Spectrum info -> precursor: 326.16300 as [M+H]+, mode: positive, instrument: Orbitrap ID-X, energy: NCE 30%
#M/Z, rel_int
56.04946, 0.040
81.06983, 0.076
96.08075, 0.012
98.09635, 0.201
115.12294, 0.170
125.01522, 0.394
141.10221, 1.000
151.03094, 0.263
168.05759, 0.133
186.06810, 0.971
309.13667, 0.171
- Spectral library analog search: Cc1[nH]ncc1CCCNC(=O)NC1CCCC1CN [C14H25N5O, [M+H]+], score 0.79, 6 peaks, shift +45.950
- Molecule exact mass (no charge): 325.1557
- Formula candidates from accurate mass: C16H24ClN3O2 (+0.1 ppm), C9H24ClN9S (-2.1 ppm), C12H22F3N5S (+2.8 ppm), C13H25ClFN3O3 (-3.5 ppm); 13 CHNOPSFCl formulas within 5 ppm
- Which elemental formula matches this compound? C16H24ClN3O2
- Determine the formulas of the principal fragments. 186.06810 C9H13ClNO+, 141.10221 C7H13N2O+, 125.01522 C7H6Cl+
- Notable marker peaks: 125.01522 = chlorobenzyl
- What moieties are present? alcohol, primary amine, urea, benzene ring, aryl chloride
- Connectivity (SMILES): NC1CCCC1CNC(=O)NCC(CO)c1ccc(Cl)cc1
